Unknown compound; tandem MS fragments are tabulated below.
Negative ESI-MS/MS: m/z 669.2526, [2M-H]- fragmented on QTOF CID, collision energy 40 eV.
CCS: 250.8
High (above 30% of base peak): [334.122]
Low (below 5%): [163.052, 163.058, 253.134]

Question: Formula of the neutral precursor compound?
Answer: C16H21N3O3S
Question: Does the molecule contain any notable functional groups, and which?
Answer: amide, sulfonamide, benzene ring, indole, piperidine
Question: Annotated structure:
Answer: NS(=O)(=O)C1CCCN(C(=O)CCc2ccc3[nH]ccc3c2)C1
